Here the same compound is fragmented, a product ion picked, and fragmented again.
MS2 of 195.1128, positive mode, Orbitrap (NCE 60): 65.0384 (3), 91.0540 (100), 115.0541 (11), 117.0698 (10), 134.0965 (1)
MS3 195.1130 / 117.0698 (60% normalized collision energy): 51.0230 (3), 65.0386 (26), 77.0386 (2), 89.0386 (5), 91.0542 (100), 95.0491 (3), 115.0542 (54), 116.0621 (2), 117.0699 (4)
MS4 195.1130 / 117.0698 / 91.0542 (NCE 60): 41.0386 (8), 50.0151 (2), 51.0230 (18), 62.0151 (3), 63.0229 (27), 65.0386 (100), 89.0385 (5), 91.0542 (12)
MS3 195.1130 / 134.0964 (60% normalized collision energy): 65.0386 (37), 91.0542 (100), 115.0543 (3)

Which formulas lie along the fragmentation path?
C10H15N2O2+, minus CH6N2O2 gives C9H9+, minus C2H2 gives C7H7+
C10H15N2O2+, minus CH3NO2 gives C9H12N+
adduct	[M+H]+
formula	C10H14N2O2
smiles	NC(=O)OCC(N)Cc1ccccc1
name	Solriamfetol
